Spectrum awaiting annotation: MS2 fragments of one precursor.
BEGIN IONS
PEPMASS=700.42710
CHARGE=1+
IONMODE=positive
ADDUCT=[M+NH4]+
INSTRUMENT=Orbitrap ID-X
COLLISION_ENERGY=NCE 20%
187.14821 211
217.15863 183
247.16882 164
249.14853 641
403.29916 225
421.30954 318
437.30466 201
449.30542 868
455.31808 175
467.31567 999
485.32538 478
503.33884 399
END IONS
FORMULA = C36H58O12
SMILES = CC1(C)CCC2(C(=O)OC3OC(CO)C(O)C(O)C3O)CCC3(C)C(=CCC4C5(C)CC(O)C(O)C(C)(CO)C5C(O)CC43C)C2C1O
